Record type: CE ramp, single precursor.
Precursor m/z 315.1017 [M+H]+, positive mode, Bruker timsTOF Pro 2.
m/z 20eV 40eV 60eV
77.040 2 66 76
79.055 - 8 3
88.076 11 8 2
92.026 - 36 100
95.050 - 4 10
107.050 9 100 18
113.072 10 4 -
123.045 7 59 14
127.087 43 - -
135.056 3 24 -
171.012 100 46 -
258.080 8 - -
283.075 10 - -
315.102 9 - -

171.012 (C7H7O3S+) is most intense at low collision energy but is overtaken by 92.026 (C6H4O+) at high collision energy.
fragments: 171.012 C7H7O3S+; 127.087 C6H11N2O+; 113.072 C5H9N2O+; 107.050 C7H7O+; 95.050 C6H7O+; 92.026 C6H4O+; 88.076 C4H10NO+; 77.040 C6H5+
formula: C13H18N2O5S
smiles: COCCN1CN(S(=O)(=O)c2ccc(OC)cc2)CC1=O
name: 1-(4-methoxybenzenesulfonyl)-3-(2-methoxyethyl)imidazolidin-4-one
